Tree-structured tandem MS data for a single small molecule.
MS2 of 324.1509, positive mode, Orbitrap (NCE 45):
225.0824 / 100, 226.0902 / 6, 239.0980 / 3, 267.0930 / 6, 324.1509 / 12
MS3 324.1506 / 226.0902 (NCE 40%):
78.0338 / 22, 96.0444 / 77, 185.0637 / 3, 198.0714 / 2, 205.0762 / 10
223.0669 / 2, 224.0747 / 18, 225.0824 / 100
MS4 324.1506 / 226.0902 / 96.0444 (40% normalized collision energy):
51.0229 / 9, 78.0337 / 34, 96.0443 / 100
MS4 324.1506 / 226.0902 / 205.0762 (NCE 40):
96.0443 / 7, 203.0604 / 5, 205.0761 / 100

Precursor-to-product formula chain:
C19H19FN3O+, minus C5H8NO gives C14H11FN2+, minus FH2 gives C14H9N2+
1. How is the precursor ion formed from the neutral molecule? [M+H]+
2. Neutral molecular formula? C19H18FN3O
3. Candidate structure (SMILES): O=C(CCc1c(-c2ccc(F)cc2)nc2ccccn12)NC1CC1
